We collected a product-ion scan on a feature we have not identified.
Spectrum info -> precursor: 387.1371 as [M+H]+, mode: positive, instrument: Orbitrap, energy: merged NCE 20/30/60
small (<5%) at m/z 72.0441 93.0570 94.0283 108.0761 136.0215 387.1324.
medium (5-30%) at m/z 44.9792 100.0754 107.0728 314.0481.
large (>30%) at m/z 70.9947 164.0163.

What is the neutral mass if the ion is [M+H]+? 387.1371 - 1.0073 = 386.1298 Da.
Elemental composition C20H22N2O4S (-0.5 ppm, RDBE 11), picked from 73 formulas within 5 ppm.
My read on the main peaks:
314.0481 C16H12NO4S+, loss of diethylamine (C4H11N)
164.0163 C8H6NOS+, loss of C12H17NO3
136.0215 C7H6NS+, loss of C13H17NO4
100.0754 C5H10NO+, loss of C15H13NO3S
This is N,N-diethyl-4-{[2-(2-furyl)-1,3-thiazol-4-yl]methoxy}-3-methoxybenzamide (C20H22N2O4S): CCN(CC)C(=O)c1ccc(OCc2csc(-c3ccco3)n2)c(OC)c1
